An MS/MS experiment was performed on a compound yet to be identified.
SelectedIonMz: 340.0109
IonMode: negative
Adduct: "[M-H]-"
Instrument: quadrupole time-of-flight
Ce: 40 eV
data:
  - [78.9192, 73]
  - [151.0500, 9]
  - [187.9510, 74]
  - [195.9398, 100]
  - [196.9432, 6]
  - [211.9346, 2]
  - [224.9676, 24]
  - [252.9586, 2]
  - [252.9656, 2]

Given [M-H]-, one obtains M = 340.0109 + 1.0073 = 341.0182 Da.
Elemental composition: C13H13BrFN3O2, +1.9 ppm, RDBE 8.
Assigned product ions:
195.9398 C7H3BrNO-, loss of C6H9FN2O
187.9510 C6H4BrFN-, loss of C7H8N2O2
151.0500 C7H7N2O2-, loss of C6H5BrFN
78.9192 Br-, loss of C13H12FN3O2; bromide
Which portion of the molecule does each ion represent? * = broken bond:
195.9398 *C(=O)Nc1cc(Br)ccc1*
187.9510 *Nc1cc(Br)ccc1F
151.0500 *C(=O)C(=O)N(C)C(C)CC#N
Output: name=N'-(5-bromo-2-fluorophenyl)-N-(1-cyanopropan-2-yl)-N-methylethanediamide; formula=C13H13BrFN3O2; smiles=CC(CC#N)N(C)C(=O)C(=O)Nc1cc(Br)ccc1F
